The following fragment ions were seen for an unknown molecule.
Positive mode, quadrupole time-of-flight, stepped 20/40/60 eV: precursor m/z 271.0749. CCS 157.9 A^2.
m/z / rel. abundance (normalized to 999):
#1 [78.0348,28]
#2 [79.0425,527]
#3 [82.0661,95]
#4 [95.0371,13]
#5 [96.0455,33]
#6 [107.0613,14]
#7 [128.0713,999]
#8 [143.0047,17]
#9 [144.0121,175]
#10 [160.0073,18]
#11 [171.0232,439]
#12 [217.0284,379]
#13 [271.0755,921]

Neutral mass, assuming [M+H]+: 271.0749 - 1.0073 = 270.0676 Da.
Taking C11H14N2O4S from the 40 candidates at 10 ppm (+0.7 ppm error, RDBE 6).
Explaining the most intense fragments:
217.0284 C7H9N2O4S+, loss of C4H6
171.0232 C6H7N2O2S+, loss of C5H8O2
144.0121 C5H6NO2S+, loss of C6H9NO2
128.0713 C6H10NO2+, loss of C5H5NO2S
96.0455 C5H6NO+, loss of C6H9NO3S
82.0661 C5H8N+, loss of C6H7NO4S
79.0425 C5H5N+, loss of C6H10NO4S
Structural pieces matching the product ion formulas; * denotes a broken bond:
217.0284 *N(CC(=O)O)S(=O)(=O)c1cccnc1
171.0232 *CN(*)S(=O)(=O)c1cccnc1
144.0121 *S(=O)(=O)c1cccnc1
128.0713 *N(CC(=O)O)C1CCC1
The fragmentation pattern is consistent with O=C(O)CN(C1CCC1)S(=O)(=O)c1cccnc1, formula C11H14N2O4S.
